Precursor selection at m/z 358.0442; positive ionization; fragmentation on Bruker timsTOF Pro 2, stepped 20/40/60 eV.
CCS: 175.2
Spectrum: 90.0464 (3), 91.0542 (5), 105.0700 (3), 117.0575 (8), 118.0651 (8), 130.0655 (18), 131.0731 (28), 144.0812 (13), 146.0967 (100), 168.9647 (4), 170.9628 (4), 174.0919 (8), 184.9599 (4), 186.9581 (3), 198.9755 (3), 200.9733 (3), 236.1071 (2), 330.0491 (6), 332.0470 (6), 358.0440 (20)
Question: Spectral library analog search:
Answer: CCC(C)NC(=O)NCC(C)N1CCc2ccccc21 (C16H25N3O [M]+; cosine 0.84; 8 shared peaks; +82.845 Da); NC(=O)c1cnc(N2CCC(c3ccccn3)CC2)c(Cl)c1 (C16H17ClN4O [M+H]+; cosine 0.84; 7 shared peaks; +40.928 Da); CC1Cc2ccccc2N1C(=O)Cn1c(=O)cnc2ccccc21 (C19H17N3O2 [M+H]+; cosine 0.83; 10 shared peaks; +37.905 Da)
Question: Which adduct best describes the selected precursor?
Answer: [M+H-H2O]+
Question: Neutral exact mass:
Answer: 375.0470
Question: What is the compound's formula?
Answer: C18H18BrNO3
Question: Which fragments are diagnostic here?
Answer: 91.0542 = benzyl/tropylium
Question: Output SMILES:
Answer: CC1Cc2ccccc2N1C(=O)COc1ccc(Br)cc1CO
